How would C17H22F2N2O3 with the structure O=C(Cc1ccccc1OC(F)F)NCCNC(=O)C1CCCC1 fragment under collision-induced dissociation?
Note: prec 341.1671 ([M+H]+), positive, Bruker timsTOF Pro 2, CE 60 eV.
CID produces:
- big peaks: 105.0708 / 109.0457 / 132.0813 [C9H10N+] / 140.1078 [C8H14NO+] / 145.0289 [C9H5O2+]
- mid-size peaks: 91.0551 / 117.0579 / 188.0713
